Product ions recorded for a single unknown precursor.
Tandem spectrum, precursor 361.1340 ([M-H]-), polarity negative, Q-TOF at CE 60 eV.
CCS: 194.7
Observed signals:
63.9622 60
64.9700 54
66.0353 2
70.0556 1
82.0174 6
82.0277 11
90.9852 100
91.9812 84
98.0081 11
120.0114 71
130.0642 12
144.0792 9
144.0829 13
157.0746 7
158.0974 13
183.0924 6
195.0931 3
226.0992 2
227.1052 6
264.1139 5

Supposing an [M-H]- ion, M works out to 361.1340 + 1.0073 = 362.1413 Da.
At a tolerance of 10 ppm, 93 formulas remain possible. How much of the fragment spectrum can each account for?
C17H22N4O3S 0.0 ppm, 100%
C9H24ClFN8O2S -0.8 ppm, 100%
C11H23N8O2PS +2.9 ppm, 99%
C14H23FN4O4S -3.1 ppm, 99%
C12H22F4N4O2S +3.6 ppm, 96%
Result: C17H22N4O3S (0.0 ppm, RDBE 9). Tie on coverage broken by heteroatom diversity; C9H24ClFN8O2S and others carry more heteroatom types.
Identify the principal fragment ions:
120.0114 C3H6NO2S-, loss of C14H15N3O
91.9812 CH2NO2S-, loss of C16H19N3O
90.9852 C2H3O2S-, loss of C15H18N4O
64.9700 HO2S-, loss of C17H20N4O
63.9622 O2S-, loss of C17H21N4O
Bond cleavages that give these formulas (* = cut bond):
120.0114 *N1CCCS1(=O)=O
90.9852 *CCS(*)(=O)=O
Spectrum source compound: Cc1ccc(C)c(-n2ncc(NC(=O)CN3CCCS3(=O)=O)c2C)c1, C17H22N4O3S.
